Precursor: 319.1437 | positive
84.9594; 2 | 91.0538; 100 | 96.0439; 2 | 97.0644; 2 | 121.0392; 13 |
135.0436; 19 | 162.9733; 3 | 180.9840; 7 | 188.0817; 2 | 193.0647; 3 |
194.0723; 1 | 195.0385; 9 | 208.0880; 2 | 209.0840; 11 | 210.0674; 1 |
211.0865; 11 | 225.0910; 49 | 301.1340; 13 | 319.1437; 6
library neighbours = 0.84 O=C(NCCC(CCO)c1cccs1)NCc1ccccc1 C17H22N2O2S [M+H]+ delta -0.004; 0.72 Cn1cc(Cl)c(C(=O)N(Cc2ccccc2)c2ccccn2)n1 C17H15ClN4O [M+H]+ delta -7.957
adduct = [M+H]+
formula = C20H18N2O2
fragments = 301.1340 C20H17N2O+, 225.0910 C15H13O2+, 211.0865 C13H11N2O+, 209.0840 C14H11NO+, 135.0436 C8H7O2+, 121.0392 C6H5N2O+, 91.0538 C7H7+
neutral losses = H2O (water) to 301.1340
diagnostic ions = 135.0436 = methylenedioxybenzyl or methoxybenzoyl, 91.0538 = benzyl/tropylium
smiles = COc1cccc(C(=O)N(Cc2ccccc2)c2ccccn2)c1
name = N-benzyl-3-methoxy-N-(2-pyridinyl)benzamide
instrument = Orbitrap ID-X
collision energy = 30% (normalized)
